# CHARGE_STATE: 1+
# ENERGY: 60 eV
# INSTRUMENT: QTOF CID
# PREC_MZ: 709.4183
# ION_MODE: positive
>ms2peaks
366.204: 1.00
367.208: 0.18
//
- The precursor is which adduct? [2M+Na]+
- Mass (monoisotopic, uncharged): 343.2147
- Best-fit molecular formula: C21H29NO3
